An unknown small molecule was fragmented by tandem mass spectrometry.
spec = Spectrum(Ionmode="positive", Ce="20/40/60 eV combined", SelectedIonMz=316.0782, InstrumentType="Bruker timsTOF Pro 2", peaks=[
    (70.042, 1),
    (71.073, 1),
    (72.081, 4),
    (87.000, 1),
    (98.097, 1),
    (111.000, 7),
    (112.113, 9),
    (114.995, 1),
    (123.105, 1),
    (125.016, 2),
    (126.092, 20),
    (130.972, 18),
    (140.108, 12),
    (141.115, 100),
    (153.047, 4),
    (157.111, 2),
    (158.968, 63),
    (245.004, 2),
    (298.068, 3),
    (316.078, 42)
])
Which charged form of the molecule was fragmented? [M+H]+
Mass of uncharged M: 315.0696
What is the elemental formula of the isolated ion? C14H19ClNO3S+
Assigned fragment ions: 158.968 C6H4ClOS+; 141.115 C8H15NO+; 126.092 C7H12NO+
Fragment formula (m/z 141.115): C8H15NO+
Mass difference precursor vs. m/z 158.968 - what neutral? C8H15NO2
Identify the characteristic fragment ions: 125.016 = chlorobenzyl
Q: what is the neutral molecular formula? C14H18ClNO3S
What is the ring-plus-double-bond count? 6
Identify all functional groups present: amide, benzene ring, aryl chloride
Connectivity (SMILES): C=C(C)CNC(=O)C(C)(C)S(=O)(=O)c1ccc(Cl)cc1
